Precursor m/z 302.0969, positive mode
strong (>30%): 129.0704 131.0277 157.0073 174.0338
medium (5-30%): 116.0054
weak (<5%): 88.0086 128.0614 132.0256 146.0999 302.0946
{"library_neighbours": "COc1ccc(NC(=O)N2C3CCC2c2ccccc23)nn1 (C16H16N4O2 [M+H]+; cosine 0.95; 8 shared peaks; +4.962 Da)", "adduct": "[M+H]+", "formula": "C15H15N3O2S", "precursor_ion": "C15H16N3O2S+", "groups": "methoxy; urea; benzene ring; pyrrolidine; thiazole", "smiles": "COc1cnc(NC(=O)N2C3CCC2c2ccccc23)s1", "instrument": "Bruker timsTOF Pro 2", "collision_energy": "20 eV"}
